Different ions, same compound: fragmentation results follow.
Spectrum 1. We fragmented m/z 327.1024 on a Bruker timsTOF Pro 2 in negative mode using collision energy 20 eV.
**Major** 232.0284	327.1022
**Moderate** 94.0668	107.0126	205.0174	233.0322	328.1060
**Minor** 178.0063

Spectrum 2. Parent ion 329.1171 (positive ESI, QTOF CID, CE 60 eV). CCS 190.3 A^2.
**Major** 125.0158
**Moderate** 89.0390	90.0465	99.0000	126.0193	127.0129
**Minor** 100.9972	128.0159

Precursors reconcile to 328.1097 from 327.1024 as [M-H]-, 328.1098 from 329.1171 as [M+H]+.
Q: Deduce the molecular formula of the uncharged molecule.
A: C17H17ClN4O
Q: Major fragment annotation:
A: from the [M-H]- precursor, 232.0284 C11H7ClN3O-, 94.0668 C6H8N-
Q: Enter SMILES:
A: CC1CC(C#N)(C(=O)Nc2cnn(Cc3ccc(Cl)cc3)c2)C1
Q: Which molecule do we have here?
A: N-{1-[(4-chlorophenyl)methyl]-1H-pyrazol-4-yl}-1-cyano-3-methylcyclobutane-1-carboxamide
